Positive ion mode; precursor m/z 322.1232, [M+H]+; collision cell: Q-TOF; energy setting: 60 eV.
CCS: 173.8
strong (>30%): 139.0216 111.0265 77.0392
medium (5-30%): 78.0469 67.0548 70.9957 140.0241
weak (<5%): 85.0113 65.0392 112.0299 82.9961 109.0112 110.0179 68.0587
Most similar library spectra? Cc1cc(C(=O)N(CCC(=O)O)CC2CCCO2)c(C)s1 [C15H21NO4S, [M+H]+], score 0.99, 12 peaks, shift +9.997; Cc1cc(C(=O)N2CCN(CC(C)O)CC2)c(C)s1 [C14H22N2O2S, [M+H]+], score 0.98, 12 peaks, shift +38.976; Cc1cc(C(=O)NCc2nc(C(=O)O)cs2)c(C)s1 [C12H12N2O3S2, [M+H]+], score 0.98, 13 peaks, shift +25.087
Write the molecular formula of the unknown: C15H19N3O3S
Which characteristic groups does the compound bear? amide; methoxy; pyrrolidine; thiophene
Molecular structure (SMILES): COC1CC(c2nnc(C)o2)N(C(=O)c2cc(C)sc2C)C1
Identified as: 2-[(2R,4S)-1-(2,5-dimethylthiophene-3-carbonyl)-4-methoxypyrrolidin-2-yl]-5-methyl-1,3,4-oxadiazole
